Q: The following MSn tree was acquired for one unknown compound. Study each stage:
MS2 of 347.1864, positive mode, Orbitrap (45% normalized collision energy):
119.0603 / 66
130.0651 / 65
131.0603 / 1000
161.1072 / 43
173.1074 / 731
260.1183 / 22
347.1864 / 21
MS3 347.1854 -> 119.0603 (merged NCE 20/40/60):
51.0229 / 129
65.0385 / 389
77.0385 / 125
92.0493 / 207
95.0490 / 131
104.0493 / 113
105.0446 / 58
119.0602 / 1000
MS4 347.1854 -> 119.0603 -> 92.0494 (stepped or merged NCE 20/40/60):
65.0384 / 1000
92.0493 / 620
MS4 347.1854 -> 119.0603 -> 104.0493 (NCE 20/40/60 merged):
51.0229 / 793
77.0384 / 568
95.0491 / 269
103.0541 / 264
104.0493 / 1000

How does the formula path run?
C21H23N4O+ -(C14H16N2O)-> C7H7N2+ -(CHN)-> C6H6N+
C21H23N4O+ -(C14H16N2O)-> C7H7N2+ -(HN)-> C7H6N+
ADDUCT	[M+H]+
FORMULA	C21H22N4O
NAME	2-(1H-INDOL-3-YL)-N-{[1-(PROPAN-2-YL)-1H-1,3-BENZODIAZOL-5-YL]METHYL}ACETAMIDE
SMILES	CC(C)n1cnc2cc(CNC(=O)Cc3c[nH]c4ccccc34)ccc21
